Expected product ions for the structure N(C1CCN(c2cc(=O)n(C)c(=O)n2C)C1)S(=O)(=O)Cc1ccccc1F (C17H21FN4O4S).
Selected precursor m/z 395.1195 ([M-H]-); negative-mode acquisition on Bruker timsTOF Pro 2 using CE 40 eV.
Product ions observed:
strong (>30%): 92.050 120.045 168.013 214.028
medium (5-30%): 63.961 [O2S-] 78.972 [HNO2S-] 109.044 120.052 142.068 168.009 169.012 199.087 205.088 207.088 [C9H11N4O2-] 214.023 214.032 268.068
weak (<5%): 158.041
